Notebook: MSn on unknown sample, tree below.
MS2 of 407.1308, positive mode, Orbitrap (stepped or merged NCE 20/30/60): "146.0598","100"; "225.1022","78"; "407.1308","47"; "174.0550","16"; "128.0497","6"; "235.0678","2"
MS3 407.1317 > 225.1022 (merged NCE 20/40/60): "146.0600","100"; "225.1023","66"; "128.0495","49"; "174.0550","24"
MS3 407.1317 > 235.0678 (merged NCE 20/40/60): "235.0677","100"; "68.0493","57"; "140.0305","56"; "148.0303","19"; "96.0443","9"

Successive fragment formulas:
C22H17F2N4O2+ -(C8H4F2N2O)-> C14H13N2O+
C22H17F2N4O2+ -(C10H8N2O)-> C12H9F2N2O+
1. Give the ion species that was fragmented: [M+H]+
2. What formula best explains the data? C22H16F2N4O2
3. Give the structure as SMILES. O=C(c1nccc2ccccc12)N1CCCC1c1nc(-c2ccc(F)cc2F)no1
4. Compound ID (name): 1-{2-[3-(2,4-DIFLUOROPHENYL)-1,2,4-OXADIAZOL-5-YL]PYRROLIDINE-1-CARBONYL}ISOQUINOLINE
